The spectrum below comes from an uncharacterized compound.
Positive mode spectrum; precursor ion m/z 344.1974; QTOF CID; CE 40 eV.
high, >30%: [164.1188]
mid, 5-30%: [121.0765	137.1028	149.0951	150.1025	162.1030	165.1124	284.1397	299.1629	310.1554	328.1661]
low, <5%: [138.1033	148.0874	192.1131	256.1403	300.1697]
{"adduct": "[M+H]+", "neutral_mass": "343.1896", "precursor_ion": "C19H26N3O3+", "fragments": "284.1397 C16H18N3O2+, 164.1188 C9H14N3+, 162.1030 C9H12N3+, 150.1025 C8H12N3+, 149.0951 C10H13O+", "formula": "C19H25N3O3", "rdbe": "9", "groups": "methoxy, aniline nitrogen, benzene ring, morpholine, pyrimidine", "smiles": "CCc1cc(C)nc(N2CCOC(c3ccc(OC)c(OC)c3)C2)n1", "name": "2-(3,4-dimethoxyphenyl)-4-(4-ethyl-6-methylpyrimidin-2-yl)morpholine"}
